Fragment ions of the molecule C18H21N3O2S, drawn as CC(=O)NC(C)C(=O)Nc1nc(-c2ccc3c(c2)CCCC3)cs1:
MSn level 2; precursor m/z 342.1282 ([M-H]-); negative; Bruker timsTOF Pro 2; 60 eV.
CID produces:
{"peak_list": [[112.051, 13], [187.060, 29], [194.073, 6], [195.090, 6], [199.034, 5], [212.119, 26], [212.129, 3], [222.104, 8], [227.065, 65], [228.073, 100], [238.100, 21], [266.130, 9]]}
